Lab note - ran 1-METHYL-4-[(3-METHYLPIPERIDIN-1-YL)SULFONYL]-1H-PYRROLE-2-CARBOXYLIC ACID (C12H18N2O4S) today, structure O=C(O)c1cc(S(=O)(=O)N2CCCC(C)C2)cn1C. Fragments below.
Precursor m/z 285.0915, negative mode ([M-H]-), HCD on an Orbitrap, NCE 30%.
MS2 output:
LARGE (>30%): 241.101
MEDIUM (5-30%): 162.059, 144.012, 285.091, 143.004
SMALL (<5%): 141.996, 63.962, 64.970
